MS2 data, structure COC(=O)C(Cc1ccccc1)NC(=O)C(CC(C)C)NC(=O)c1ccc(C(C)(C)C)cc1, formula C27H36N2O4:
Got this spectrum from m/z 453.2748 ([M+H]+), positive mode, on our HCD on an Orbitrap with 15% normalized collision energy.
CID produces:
major, > 30 %:
274.1803 [C17H24NO2+]; 180.1021 [C10H14NO2+]
moderate, 5–30 %:
246.1853 [C16H24NO+]
minor, ≤ 5 %:
161.0975
